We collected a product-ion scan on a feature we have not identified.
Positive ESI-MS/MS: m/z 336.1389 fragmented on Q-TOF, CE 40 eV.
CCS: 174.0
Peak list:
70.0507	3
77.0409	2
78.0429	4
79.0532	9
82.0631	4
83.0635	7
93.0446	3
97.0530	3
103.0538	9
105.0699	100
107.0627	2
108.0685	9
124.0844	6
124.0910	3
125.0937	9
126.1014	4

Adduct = [M+H]+
Fragments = 108.0685 C6H8N2+, 105.0699 C8H9+, 103.0538 C8H7+
Formula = C16H21N3O3S
Rdbe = 8
Name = 1-(2,4-dimethylbenzenesulfonyl)-4-(5-methyl-1,2,4-oxadiazol-3-yl)piperidine
Smiles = Cc1ccc(S(=O)(=O)N2CCC(c3noc(C)n3)CC2)c(C)c1
